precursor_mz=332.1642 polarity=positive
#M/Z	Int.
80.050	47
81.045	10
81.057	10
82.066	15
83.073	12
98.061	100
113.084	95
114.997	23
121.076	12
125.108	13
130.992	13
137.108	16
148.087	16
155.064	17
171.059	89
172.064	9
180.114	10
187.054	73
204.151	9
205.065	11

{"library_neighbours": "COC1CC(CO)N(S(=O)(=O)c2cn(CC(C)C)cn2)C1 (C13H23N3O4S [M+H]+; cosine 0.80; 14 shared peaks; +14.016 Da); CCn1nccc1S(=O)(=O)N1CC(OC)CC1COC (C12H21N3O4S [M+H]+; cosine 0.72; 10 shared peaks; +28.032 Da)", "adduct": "[M+H]+", "neutral_mass": "331.1566", "candidate_formulas": "C14H25N3O4S (+1.0 ppm), C9H20F3N7O3 (-3.2 ppm), C16H26ClNO4 (+5.7 ppm), C15H26NO5P (+6.2 ppm), C12H22FN7OS (-6.4 ppm); 44 CHNOPSFCl formulas within 10 ppm", "formula": "C14H25N3O4S", "name": "4-{[(2S,4S)-4-methoxy-2-(methoxymethyl)pyrrolidin-1-yl]sulfonyl}-1-(2-methylpropyl)-1H-imidazole", "smiles": "COCC1CC(OC)CN1S(=O)(=O)c1cn(CC(C)C)cn1", "instrument": "Bruker timsTOF Pro 2", "collision_energy": "40 eV", "ccs": "175.6"}
